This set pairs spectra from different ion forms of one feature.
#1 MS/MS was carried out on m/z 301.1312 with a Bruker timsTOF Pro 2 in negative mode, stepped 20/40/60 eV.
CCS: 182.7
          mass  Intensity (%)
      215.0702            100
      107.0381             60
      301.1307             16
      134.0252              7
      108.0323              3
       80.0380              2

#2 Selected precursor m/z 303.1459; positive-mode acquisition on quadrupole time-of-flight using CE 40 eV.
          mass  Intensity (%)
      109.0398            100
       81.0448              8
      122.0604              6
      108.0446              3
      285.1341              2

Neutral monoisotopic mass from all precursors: 302.1385 from 301.1312 as [M-H]-; 302.1386 from 303.1459 as [M+H]+.
Identify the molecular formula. C15H18N4O3. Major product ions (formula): from the [M-H]- precursor, 134.0252 C7H4NO2-. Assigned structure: Cc1nc(C(=O)Nc2ccc(OCC(=O)N(C)C)cc2)c[nH]1.
